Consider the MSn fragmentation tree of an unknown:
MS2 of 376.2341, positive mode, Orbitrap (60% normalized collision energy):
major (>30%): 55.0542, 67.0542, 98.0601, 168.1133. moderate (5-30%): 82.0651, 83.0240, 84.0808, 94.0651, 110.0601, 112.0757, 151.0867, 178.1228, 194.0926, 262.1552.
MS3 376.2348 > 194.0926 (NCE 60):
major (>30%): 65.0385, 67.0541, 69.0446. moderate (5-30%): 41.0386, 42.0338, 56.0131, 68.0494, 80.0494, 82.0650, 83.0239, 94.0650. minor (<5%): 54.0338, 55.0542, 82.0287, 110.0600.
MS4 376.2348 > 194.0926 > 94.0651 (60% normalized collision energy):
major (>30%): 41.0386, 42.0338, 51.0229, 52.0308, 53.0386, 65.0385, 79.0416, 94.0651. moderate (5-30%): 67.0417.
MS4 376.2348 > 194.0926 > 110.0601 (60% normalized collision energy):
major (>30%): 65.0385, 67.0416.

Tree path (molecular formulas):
C19H30N5O3+ -(C10H18N2O)-> C9H12N3O2+ -(C3H4N2O2)-> C6H8N+
C19H30N5O3+ -(C10H18N2O)-> C9H12N3O2+ -(C3H4N2O)-> C6H8NO+
adduct: [M+H]+
formula: C19H29N5O3
smiles: Cc1noc(C2CCN(C(=O)C3CCN(C(=O)N4CCCC4)CC3)CC2)n1
